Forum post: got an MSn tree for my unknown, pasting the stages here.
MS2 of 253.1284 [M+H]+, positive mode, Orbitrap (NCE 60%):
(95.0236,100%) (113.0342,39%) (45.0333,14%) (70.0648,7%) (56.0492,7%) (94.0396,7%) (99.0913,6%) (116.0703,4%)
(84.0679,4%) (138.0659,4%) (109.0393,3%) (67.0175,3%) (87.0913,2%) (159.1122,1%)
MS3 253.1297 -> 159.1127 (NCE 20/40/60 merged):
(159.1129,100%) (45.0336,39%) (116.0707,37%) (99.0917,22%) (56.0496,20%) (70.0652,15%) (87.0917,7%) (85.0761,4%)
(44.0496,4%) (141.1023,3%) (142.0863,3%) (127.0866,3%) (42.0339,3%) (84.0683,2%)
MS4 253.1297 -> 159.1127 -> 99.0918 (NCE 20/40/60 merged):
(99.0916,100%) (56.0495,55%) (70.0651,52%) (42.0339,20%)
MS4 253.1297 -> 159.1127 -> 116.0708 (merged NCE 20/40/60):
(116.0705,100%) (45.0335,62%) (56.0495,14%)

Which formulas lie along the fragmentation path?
C11H17N4O3+ -(C4H2N2O)-> C7H15N2O2+ -(C2H4O2)-> C5H11N2+
C11H17N4O3+ -(C4H2N2O)-> C7H15N2O2+ -(C2H5N)-> C5H10NO2+
MolecularFormula: C11H16N4O3. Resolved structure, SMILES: COCC(=O)N1CCN(C(=O)c2ccn[nH]2)CC1.
